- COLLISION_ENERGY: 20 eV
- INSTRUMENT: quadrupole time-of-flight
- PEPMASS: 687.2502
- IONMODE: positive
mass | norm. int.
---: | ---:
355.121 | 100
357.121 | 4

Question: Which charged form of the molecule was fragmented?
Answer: [2M+Na]+
Question: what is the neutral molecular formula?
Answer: C16H20N4O2S
Question: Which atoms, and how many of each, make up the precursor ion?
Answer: C32H40N8NaO4S2+
